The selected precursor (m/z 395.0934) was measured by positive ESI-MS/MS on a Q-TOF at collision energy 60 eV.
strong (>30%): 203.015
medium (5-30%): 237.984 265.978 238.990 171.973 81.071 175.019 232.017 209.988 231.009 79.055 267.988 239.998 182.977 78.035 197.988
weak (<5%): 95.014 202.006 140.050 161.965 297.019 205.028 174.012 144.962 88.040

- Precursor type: [M+H]+
- Which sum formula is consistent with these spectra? C19H20Cl2N2O3
- Give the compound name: 6-(2,3-dichlorophenoxy)-N-[(1-hydroxycyclopentyl)methyl]-N-methylpyridine-3-carboxamide
- Compound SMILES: OC1(CN(C)C(=O)c2ccc(Oc3cccc(Cl)c3Cl)nc2)CCCC1
